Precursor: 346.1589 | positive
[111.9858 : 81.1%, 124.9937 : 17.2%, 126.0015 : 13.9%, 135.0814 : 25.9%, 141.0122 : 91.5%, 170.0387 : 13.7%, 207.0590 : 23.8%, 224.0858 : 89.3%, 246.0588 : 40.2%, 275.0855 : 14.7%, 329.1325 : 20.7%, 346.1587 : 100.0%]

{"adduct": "[M+H]+", "candidate_formulas": "C10H25ClFN7OS (+0.7 ppm), C12H29Cl2N5S (-1.3 ppm), C18H23N3O2S (+1.5 ppm), C15H22ClF2N5 (-4.5 ppm), C10H24FN5O5S (+9.9 ppm); 58 CHNOPSFCl formulas within 10 ppm", "formula": "C18H23N3O2S", "rdbe": "9", "groups": "amide; primary amine; benzene ring; piperidine; thiazole", "smiles": "Cc1ccc(C)c(OC2CCN(C(=O)c3csc(CN)n3)CC2)c1", "instrument": "Bruker timsTOF Pro 2", "collision_energy": "stepped 20/40/60 eV", "ccs": "188.2"}
